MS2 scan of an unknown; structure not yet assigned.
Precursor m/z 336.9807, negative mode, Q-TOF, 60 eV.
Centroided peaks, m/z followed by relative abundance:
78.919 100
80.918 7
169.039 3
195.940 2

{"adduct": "[M-H]-", "precursor_ion": "C11H9BrF3N2O2-", "diagnostic_ions": "78.919 = bromide", "formula": "C11H10BrF3N2O2", "rdbe": "6", "groups": "amide, benzene ring, aryl fluoride, aryl bromide", "name": "N'-(5-bromo-2-fluorophenyl)-N-(2,2-difluoroethyl)-N-methylethanediamide", "smiles": "CN(CC(F)F)C(=O)C(=O)Nc1cc(Br)ccc1F"}
